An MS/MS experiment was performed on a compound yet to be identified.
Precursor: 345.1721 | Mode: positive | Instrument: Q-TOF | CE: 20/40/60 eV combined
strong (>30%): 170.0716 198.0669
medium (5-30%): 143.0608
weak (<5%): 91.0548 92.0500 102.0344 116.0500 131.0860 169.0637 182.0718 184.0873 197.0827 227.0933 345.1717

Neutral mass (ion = [M+H]+): 345.1721 - 1.0073 = 344.1648 Da.
Candidates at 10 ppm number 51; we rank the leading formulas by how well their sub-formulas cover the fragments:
C18H21FN4O2 -0.1 ppm, 100%
C21H20N4O +3.2 ppm, 100%
C18H24N4OS -6.6 ppm, 100%
C10H28N6O3S2 -4.7 ppm, 86%
Tied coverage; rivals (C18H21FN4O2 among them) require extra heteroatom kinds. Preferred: C21H20N4O, +3.2 ppm, RDBE 14.
Fragments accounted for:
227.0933 C12H11N4O+, loss of C9H10
198.0669 C11H8N3O+, loss of C10H13N
170.0716 C10H8N3+, loss of C11H13NO
116.0500 C8H6N+, loss of C13H15N3O
Our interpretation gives N-[3-(3-methyl-2-phenylazetidine-1-carbonyl)phenyl]pyrazin-2-amine (C21H20N4O): CC1CN(C(=O)c2cccc(Nc3cnccn3)c2)C1c1ccccc1
